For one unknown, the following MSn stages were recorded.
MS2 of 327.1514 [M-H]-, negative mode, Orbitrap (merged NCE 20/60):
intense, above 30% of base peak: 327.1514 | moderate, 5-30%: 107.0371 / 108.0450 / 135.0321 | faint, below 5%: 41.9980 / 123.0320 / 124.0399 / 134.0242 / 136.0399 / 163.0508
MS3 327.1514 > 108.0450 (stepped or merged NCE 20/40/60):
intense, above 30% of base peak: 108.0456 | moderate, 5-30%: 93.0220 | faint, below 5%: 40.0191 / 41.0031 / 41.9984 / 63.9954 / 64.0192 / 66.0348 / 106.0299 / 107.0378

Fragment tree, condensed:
C19H20FN2O2- -(C13H14FNO)-> C6H6NO-
Question: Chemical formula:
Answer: C19H21FN2O2
Question: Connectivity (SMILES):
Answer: Cc1cc(=O)[nH]cc1C(=O)N1CCCC(c2ccc(F)cc2)CC1
